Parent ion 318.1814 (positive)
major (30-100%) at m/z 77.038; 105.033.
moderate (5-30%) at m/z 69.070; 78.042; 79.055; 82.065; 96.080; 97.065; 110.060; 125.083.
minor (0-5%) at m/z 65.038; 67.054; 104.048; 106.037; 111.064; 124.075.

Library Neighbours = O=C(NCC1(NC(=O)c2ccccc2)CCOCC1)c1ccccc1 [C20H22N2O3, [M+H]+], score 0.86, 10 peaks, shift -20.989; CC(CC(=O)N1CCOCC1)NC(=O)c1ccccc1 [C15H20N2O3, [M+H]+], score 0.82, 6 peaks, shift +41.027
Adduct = [M+H]+
Candidate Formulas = C8H25FN7O3P (+0.2 ppm), C17H23N3O3 (+0.6 ppm), C14H24FN3O4 (-3.0 ppm), C15H22F3N3O (+8.3 ppm); 22 CHNOPSFCl formulas within 10 ppm
Formula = C17H23N3O3
Smiles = CC(c1nnc(-c2ccccc2)o1)N(C)CC1(O)CCOCC1
Instrument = Bruker timsTOF Pro 2
Collision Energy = 60 eV
Ccs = 177.6
